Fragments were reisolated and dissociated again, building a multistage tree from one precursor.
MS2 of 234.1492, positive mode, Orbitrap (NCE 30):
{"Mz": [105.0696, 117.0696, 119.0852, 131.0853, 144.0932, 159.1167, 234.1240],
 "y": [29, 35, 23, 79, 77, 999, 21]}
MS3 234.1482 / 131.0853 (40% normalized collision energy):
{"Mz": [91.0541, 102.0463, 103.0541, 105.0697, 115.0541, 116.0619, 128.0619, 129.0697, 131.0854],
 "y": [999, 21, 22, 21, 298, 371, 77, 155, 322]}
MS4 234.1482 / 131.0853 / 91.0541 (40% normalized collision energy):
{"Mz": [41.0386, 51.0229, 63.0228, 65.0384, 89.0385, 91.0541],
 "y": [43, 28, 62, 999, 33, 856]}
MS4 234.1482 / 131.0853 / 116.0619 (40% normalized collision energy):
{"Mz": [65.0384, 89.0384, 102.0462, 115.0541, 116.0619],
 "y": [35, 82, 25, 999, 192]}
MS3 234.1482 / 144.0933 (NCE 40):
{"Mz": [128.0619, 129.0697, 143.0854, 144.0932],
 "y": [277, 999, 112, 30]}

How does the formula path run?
C14H20NO2+, minus C4H9NO2 gives C10H11+, minus C3H4 gives C7H7+
C14H20NO2+, minus C4H9NO2 gives C10H11+, minus CH3 gives C9H8+
C14H20NO2+, minus C3H8NO2 gives C11H12+
Adduct: [M+H]+
Formula: C14H19NO2
Smiles: Cc1cccc(C2CCCN2CC(=O)O)c1C
